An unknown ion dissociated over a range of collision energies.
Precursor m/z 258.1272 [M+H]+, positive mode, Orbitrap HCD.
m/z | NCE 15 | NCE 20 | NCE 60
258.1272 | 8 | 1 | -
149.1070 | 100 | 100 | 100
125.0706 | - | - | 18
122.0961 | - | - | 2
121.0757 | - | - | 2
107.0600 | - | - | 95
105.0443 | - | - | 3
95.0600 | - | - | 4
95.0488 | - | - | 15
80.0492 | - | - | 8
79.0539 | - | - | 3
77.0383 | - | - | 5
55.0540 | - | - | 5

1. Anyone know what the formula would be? C11H19N3O2S
2. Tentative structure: CCS(=O)(=O)NC(C)c1cc2n(n1)CCCC2
